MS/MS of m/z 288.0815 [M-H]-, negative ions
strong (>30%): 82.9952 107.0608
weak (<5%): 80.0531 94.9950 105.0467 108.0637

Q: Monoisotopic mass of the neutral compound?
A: 289.0885
Q: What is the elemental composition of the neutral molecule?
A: C14H15N3O2S
Q: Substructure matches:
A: amide; pyridine; thiophene
Q: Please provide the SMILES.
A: Cc1ccnc(NC(=O)C(C)NC(=O)c2cccs2)c1
Q: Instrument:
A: Bruker timsTOF Pro 2
Q: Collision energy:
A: 60 eV
Q: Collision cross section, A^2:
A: 172.4
